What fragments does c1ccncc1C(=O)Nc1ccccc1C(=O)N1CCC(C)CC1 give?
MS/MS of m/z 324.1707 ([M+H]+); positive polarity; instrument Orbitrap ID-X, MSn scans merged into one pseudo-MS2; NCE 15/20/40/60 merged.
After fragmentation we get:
Strong, 30-100%: m/z 100.1117,225.0658,106.0285,78.0337
Medium, 5-30%: m/z 146.0234,51.0229,55.0541,90.0337
Weak, 0-5%: m/z 198.0547
